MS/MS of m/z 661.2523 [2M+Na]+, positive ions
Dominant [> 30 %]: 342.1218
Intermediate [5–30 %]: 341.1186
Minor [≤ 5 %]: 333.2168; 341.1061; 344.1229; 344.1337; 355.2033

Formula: C19H17N3O2
Instrument: Bruker timsTOF Pro 2
Collision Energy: 20 eV
Ccs: 251.1
